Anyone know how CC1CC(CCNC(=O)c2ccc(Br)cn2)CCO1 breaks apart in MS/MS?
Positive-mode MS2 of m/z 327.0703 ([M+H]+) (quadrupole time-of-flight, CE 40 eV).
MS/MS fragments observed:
67.054	11	C5H7+
155.946	100	C5H3BrN+
183.938	44
212.968	14	C7H6BrN2O+
CCS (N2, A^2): 165.7
